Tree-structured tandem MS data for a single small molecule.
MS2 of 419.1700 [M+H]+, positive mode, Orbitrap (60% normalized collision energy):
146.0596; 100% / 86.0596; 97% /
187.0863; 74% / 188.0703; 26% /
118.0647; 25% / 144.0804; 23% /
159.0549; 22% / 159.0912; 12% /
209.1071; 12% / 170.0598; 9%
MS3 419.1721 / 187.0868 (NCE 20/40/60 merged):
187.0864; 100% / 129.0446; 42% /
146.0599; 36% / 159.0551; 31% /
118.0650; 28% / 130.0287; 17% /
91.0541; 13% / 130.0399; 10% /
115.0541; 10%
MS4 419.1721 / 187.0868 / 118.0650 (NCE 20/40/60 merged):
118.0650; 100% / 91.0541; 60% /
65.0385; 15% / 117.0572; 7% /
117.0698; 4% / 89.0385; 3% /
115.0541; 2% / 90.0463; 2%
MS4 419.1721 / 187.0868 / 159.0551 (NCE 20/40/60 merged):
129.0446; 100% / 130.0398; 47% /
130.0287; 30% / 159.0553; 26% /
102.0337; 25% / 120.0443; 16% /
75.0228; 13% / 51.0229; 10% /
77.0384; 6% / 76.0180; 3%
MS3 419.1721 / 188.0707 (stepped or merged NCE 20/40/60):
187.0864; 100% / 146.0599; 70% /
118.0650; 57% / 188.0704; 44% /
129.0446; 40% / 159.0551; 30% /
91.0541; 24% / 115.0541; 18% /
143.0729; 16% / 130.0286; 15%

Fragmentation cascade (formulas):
C23H23N4O4+, minus C12H12N2O3 gives C11H11N2O+, minus C3H3NO gives C8H8N+
C23H23N4O4+, minus C12H12N2O3 gives C11H11N2O+, minus C2H4 gives C9H7N2O+
C23H23N4O4+, minus C12H13N3O2 gives C11H10NO2+
{"formula": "C23H22N4O4", "class": "Carboxylic acids and derivatives", "smiles": "O=C(CCCn1cnc2ccccc2c1=O)NC(Cc1c[nH]c2ccccc12)C(=O)O"}
